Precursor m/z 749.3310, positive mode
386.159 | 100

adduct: [2M+Na]+
formula: C20H21N5O2
fragments: 386.159 C20H21N5NaO2+
instrument: Bruker timsTOF Pro 2
collision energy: stepped 20/40/60 eV
ccs: 261.3
